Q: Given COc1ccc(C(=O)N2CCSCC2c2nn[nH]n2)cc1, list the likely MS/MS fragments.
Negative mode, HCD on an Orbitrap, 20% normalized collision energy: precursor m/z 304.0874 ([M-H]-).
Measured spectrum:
(42.0093 8.3),(70.9956 19.9) = C3H3S-,(210.0590 3.0) = C10H12NO2S-,(304.0875 100.0) = C13H14N5O2S-
